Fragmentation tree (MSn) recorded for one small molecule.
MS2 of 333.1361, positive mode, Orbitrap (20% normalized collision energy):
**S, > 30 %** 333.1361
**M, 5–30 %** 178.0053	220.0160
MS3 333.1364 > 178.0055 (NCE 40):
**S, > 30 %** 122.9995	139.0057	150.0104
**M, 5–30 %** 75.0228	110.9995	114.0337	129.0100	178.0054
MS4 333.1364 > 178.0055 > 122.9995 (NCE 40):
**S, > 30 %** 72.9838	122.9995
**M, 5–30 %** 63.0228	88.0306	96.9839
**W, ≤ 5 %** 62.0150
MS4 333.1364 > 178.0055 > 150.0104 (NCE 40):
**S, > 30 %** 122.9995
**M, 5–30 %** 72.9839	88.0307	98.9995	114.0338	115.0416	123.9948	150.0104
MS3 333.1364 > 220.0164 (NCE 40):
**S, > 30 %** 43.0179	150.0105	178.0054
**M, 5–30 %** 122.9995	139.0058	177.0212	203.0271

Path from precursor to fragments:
C18H22ClN2O2+ -(C9H17NO)-> C9H5ClNO+ -(C2HNO)-> C7H4Cl+
C18H22ClN2O2+ -(C9H17NO)-> C9H5ClNO+ -(CO)-> C8H5ClN+
C18H22ClN2O2+ -(C7H15N)-> C11H7ClNO2+
ADDUCT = [M+H]+
FORMULA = C18H21ClN2O2
NAME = 1-{[3-(2-chlorophenyl)-5-methyl-4-isoxazolyl]carbonyl}-2,6-dimethylpiperidine
SMILES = Cc1onc(-c2ccccc2Cl)c1C(=O)N1C(C)CCCC1C
